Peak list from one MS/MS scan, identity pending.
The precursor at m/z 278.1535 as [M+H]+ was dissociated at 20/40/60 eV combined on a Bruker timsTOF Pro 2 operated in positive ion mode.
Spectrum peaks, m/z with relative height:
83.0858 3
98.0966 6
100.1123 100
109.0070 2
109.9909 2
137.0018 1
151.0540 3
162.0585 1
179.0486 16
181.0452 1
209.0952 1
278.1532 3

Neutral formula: C11H23N3O3S
2D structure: C(=O)(CNS(=O)(=O)N1CCCCC1C)NCCC
Which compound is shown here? 2-{[(2-methylpiperidin-1-yl)sulfonyl]amino}-N-propylacetamide
